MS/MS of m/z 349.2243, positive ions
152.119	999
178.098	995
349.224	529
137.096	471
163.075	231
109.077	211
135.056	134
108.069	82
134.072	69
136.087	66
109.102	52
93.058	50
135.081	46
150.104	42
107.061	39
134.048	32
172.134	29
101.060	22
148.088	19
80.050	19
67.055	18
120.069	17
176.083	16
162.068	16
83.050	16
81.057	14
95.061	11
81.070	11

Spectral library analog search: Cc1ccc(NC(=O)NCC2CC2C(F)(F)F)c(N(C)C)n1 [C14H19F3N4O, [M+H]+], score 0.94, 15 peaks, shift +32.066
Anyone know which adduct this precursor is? [M+H]+
Possible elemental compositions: C11H28N10OS (+0.6 ppm), C18H28N4O3 (+2.5 ppm), C17H32O7 (+6.4 ppm), C11H25FN10O2 (+7.0 ppm), C15H29F5N2O (-8.6 ppm); 21 CHNOPSFCl formulas within 10 ppm
Molecular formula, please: C18H28N4O3
Major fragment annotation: 178.098 C9H12N3O+; 163.075 C10H11O2+; 152.119 C8H14N3+; 137.096 C9H13O+; 135.056 C7H7N2O+; 134.072 C7H8N3+; 109.077 C6H9N2+; 108.069 C6H8N2+
Suggested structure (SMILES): N(C(=O)NC(C)C1CC(C(=O)O)C1(C)C)c1ccc(C)nc1N(C)C
Which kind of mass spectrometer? Bruker timsTOF Pro 2
Which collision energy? stepped 20/40/60 eV
Collision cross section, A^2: 187.8
